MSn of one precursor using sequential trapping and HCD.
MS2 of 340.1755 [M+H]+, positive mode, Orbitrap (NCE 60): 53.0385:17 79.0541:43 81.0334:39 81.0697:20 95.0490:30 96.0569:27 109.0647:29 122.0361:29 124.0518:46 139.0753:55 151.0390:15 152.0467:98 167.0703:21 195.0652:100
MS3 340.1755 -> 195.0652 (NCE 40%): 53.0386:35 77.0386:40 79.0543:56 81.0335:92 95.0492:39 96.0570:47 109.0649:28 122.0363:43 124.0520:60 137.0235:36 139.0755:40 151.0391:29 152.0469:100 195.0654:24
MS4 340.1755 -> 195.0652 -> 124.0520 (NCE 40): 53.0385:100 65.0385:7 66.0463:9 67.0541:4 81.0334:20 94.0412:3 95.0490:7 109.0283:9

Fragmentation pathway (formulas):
C17H26NO6+ -(C7H15NO2)-> C10H11O4+ -(C3H3O2)-> C7H8O2+
What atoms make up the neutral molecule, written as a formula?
C17H25NO6
Identify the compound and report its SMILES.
COC(=O)C(CC(C)C)NC(=O)c1cc(OC)c(OC)c(OC)c1
